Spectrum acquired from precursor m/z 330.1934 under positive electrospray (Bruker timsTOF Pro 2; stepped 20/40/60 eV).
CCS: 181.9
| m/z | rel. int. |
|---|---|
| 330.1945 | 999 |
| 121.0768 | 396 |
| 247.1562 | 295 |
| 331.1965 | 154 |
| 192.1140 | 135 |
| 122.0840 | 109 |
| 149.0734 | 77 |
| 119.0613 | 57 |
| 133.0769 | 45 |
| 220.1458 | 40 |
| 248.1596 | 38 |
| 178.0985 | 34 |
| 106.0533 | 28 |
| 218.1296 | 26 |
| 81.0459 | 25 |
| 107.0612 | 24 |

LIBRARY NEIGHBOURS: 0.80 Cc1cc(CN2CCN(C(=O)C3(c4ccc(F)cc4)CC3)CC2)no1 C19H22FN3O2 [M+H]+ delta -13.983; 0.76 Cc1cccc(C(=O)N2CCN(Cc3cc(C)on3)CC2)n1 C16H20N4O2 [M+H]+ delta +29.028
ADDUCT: [M+H]+
CANDIDATE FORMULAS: C17H23N5O2 (+2.9 ppm), C13H29ClFN3O3 (-6.1 ppm), C12H21F2N9 (-8.1 ppm); 25 CHNOPSFCl formulas within 10 ppm
FORMULA: C17H23N5O2
FRAGMENTS: 247.1562 C13H19N4O+, 192.1140 C10H14N3O+, 121.0768 C7H9N2+
GROUPS: amide, tertiary amine, piperazine, imidazole
SMILES: Cc1cc(CN2CCN(C(=O)C3CCCc4nccn43)CC2)no1
